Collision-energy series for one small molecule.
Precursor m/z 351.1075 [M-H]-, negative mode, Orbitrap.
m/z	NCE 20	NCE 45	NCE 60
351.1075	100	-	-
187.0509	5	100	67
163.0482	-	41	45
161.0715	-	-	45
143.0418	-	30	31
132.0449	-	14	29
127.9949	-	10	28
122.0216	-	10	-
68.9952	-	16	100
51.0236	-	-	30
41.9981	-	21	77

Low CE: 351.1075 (C16H14F3N4O2-) most intense. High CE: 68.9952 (CF3-) most intense.
{"formula": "C16H15F3N4O2", "smiles": "Cc1nn(CC(F)(F)F)cc1C(=O)Nc1ccc2c(c1)C(=O)NCC2"}
